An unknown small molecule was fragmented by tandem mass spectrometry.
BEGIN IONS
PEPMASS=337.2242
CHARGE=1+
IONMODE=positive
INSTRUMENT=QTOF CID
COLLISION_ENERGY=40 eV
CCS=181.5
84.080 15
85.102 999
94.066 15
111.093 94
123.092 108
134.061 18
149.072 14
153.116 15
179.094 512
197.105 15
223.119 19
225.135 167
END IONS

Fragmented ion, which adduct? [M+H]+. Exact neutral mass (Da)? 336.2161. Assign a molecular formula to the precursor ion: C17H29N4O3+. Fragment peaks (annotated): 225.135 C10H17N4O2+, 179.094 C8H11N4O+, 85.102 C6H13+. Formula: C17H28N4O3. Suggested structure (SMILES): CCOC(=O)c1nc(C2CCN(C(=O)C(C)(C)C(C)C)CC2)n[nH]1.
